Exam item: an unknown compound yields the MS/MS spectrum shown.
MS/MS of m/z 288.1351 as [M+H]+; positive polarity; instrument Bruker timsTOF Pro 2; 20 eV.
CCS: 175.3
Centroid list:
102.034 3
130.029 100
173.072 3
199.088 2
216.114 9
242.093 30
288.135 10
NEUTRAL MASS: 287.1270
FORMULA: C15H17N3O3
RDBE: 9
GROUPS: amide, nitrile, carbamate, benzene ring, piperazine
SMILES: CCOC(=O)N1CCN(C(=O)c2cccc(C#N)c2)CC1
